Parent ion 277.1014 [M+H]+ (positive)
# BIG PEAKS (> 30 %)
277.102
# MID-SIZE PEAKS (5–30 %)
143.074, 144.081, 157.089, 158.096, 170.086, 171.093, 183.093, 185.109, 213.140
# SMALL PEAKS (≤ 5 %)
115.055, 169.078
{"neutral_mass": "276.0932", "formula": "C14H16N2O2S", "precursor_ion": "C14H17N2O2S+", "groups": "sulfone, benzene ring, pyridine", "smiles": "Cc1cc(N2CCS(=O)(=O)CC2)c2ccccc2n1", "instrument": "Bruker timsTOF Pro 2", "collision_energy": "20/40/60 eV combined", "ccs": "164.0"}
